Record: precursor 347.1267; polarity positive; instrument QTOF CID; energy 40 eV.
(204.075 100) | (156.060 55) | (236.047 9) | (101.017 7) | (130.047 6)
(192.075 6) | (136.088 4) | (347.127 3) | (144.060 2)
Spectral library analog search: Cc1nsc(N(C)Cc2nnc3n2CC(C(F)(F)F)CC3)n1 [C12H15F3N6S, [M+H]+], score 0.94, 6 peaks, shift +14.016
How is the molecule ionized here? [M+H]+
Formula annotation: C13H17F3N6S
Major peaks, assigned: 204.075 C8H9F3N3+; 192.075 C7H9F3N3+; 156.060 C6H10N3S+; 136.088 C7H10N3+; 101.017 C3H5N2S+
What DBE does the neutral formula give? 7
Can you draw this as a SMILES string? CCc1nsc(N(C)Cc2nnc3n2CC(C(F)(F)F)CC3)n1
